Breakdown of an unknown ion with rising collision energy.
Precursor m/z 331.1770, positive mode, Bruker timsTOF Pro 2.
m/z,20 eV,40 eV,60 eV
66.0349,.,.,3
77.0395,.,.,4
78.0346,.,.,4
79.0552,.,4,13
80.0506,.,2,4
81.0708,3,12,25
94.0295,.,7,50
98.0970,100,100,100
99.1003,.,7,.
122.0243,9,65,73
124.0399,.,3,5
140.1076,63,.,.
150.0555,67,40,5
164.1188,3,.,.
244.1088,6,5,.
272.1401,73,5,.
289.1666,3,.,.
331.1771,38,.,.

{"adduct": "[M+H]+", "formula": "C17H22N4O3", "smiles": "CCOc1ncccc1-c1nc(C2(NC(C)=O)CCCCC2)no1"}
